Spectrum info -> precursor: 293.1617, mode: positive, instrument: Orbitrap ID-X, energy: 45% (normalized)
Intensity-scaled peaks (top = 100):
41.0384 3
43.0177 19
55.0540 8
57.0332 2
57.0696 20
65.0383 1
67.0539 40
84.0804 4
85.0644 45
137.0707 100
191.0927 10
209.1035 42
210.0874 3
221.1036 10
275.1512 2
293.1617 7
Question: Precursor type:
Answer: [M+H]+
Question: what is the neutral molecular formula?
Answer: C14H20N4O3
Question: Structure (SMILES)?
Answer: O=C(NCC1CCCO1)c1cc(N2CCOCC2)ncn1
